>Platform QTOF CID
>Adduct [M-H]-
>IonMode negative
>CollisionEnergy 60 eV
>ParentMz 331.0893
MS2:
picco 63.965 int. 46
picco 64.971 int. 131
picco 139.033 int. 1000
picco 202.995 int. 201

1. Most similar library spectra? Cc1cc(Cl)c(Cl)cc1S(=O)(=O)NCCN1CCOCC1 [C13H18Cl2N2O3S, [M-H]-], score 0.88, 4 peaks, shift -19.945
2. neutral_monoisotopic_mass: 332.0961
3. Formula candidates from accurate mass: C14H21ClN2O3S (+1.3 ppm), C17H17ClF4 (+3.3 ppm), C20H16N2OS (-5.3 ppm), C13H18F2N4S2 (+7.5 ppm), C10H25N2O4PS2 (-8.3 ppm); 80 CHNOPSFCl formulas within 10 ppm
4. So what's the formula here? C14H21ClN2O3S
5. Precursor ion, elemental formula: C14H20ClN2O3S-
6. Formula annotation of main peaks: 64.971 HO2S-
7. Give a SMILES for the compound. Cc1cc(S(=O)(=O)NCCN2CCOCC2)c(C)cc1Cl
8. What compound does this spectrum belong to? 4-chloro-2,5-dimethyl-N-[2-(morpholin-4-yl)ethyl]benzene-1-sulfonamide
